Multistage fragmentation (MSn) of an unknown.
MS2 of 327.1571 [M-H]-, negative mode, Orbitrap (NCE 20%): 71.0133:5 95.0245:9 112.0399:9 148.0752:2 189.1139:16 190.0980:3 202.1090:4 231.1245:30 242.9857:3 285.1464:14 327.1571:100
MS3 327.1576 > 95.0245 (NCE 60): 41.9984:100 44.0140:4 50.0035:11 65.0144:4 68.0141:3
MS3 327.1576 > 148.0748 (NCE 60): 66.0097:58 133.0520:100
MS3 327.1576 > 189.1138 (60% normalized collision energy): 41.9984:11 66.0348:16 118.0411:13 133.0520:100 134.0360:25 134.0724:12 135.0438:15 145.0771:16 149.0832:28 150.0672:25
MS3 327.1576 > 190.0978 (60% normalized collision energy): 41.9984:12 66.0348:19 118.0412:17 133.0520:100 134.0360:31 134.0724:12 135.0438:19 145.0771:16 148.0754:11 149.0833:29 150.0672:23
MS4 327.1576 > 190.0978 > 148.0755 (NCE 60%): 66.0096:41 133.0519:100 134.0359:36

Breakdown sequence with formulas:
C16H19N6O2- -(C12H16N4O)-> C4H3N2O-
C16H19N6O2- -(C6H6N2O2)-> C10H13N4-
C16H19N6O2- -(C6H7N3O)-> C10H12N3O-
Formula	C16H20N6O2
Smiles	n1cccnc1-n1nc(C(C)C)cc1NC(=O)C1CN(C(C)=O)C1
